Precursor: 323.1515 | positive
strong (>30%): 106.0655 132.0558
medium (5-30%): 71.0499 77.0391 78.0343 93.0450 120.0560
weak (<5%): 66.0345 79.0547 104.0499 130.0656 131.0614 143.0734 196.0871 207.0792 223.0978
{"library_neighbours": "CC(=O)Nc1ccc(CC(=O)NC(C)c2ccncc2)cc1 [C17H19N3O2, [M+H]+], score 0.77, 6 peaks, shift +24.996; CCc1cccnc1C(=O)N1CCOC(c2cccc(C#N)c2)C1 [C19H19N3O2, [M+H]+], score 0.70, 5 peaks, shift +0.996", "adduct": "[M+H]+", "neutral_mass": "322.1430", "formula": "C18H18N4O2", "diagnostic_ions": "77.0391 = phenyl", "smiles": "O=C(Nc1ccc(Cc2nnc3ccccn23)cc1)C1CCCO1", "instrument": "Bruker timsTOF Pro 2", "collision_energy": "60 eV"}
